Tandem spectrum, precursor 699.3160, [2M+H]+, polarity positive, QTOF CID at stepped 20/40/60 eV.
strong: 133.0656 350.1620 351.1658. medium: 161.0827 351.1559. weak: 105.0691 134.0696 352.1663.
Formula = C19H19N5O2
Smiles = Cc1cc(C)cc(C(=O)NCC(=O)Nc2cccc(-n3cnnc3)c2)c1
